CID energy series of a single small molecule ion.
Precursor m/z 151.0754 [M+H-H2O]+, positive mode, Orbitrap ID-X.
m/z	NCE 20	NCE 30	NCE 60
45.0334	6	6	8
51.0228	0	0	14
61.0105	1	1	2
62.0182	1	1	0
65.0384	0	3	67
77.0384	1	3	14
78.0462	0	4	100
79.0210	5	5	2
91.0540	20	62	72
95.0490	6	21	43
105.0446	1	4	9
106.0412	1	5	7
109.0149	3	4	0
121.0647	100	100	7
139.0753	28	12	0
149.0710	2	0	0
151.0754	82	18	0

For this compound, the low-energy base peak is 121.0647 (C8H9O+) and the high-energy base peak is 78.0462 (C6H6+).
Fragments: 139.0753 C8H11O2+, 121.0647 C8H9O+, 95.0490 C6H7O+, 91.0540 C7H7+, 78.0462 C6H6+, 77.0384 C6H5+
Formula: C9H12O3
Class: Benzenoids > Benzene and substituted derivatives > Methoxybenzenes
Name: 2,4-Dimethoxybenzyl alcohol
Smiles: COc1ccc(CO)c(OC)c1
